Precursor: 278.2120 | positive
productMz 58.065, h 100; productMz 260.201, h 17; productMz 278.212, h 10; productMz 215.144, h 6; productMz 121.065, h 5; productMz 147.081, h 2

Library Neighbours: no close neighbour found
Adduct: [M+H]+
Formula: C17H27NO2
Fragments: 260.201 C17H26NO+, 215.144 C15H19O+, 58.065 C3H8N+
Diagnostic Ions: 58.065 = dimethyliminium
Class: Phenol ethers / Anisoles
Name: venlafaxine
Smiles: COc1ccc(C(CN(C)C)C2(O)CCCCC2)cc1
Instrument: Orbitrap ID-X
Collision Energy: NCE 20
